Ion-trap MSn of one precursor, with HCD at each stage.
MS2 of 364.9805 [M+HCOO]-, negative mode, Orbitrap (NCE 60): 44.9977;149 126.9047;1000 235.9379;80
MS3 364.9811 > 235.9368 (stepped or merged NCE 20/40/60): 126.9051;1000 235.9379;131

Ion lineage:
C11H11FIN2O3- -(C5H7NO3)-> C6H4FIN-
Which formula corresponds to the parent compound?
C10H10FIN2O
Structure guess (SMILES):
Ic1ccc(NC(=O)NC2CC2)c(F)c1
